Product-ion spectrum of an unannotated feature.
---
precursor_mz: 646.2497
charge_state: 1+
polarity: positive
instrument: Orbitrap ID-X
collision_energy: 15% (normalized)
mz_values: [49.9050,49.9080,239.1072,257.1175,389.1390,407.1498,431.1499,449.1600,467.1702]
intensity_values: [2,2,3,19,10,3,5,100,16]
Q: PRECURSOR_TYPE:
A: [M+NH4]+
Q: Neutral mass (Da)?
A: 628.2156
Q: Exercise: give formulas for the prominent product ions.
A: 467.1702 C26H27O8+, 449.1600 C26H25O7+, 431.1499 C26H23O6+, 389.1390 C24H21O5+
Q: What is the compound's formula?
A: C32H36O13
Q: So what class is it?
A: Phenylpropanoids and polyketides / Macrolides and analogues
Q: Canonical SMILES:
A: CC=C1C(OC2OC(CO)C(O)C(O)C2O)OC=C2C(=O)OCCc3ccc(O)c(c3)Oc3ccc(cc3)CCOC(=O)CC21
Q: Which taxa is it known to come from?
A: Fraxinus uhdei
